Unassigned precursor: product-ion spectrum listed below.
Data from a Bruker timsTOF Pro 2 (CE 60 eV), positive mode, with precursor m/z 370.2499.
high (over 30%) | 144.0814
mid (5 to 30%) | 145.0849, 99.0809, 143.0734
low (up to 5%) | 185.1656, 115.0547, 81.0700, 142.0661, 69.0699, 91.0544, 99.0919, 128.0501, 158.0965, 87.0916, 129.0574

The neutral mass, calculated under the [M+H]+ assumption, is 370.2499 - 1.0073 = 369.2426 Da.
Candidates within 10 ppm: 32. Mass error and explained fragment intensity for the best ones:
C22H31N3O2 +2.7 ppm, 96%
C15H28FN9O +6.9 ppm, 89%
C17H29F2N7 -7.1 ppm, 81%
C18H27N9 +10.0 ppm, 80%
Consensus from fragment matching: C22H31N3O2 (+2.7 ppm error, RDBE 9).
Which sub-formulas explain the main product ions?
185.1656 C10H21N2O+, loss of C12H11NO
144.0814 C10H10N+, loss of C12H22N2O2
143.0734 C10H9N+, loss of C12H23N2O2
99.0809 C6H11O+, loss of C16H21N3O
Annotated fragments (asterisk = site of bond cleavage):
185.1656 *N1CCN(CC2CCOCC2)CC1
144.0814 *Cc1c[nH]c2ccc(C)cc12
143.0734 *Cc1c[nH]c2ccc(C)cc12
99.0809 *CC1CCOCC1
Verdict: 3-(5-methyl-1H-indol-3-yl)-1-{4-[(oxan-4-yl)methyl]piperazin-1-yl}propan-1-one, formula C22H31N3O2, SMILES Cc1ccc2[nH]cc(CCC(=O)N3CCN(CC4CCOCC4)CC3)c2c1.
